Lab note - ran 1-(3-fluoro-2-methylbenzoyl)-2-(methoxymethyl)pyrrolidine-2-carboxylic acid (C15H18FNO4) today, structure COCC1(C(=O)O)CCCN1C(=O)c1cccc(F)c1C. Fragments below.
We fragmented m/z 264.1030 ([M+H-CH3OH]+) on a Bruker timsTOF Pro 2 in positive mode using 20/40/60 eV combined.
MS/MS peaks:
[83.0291]=18,
[109.0451]=66,
[137.0401]=60,
[178.0669]=4,
[264.1036]=100
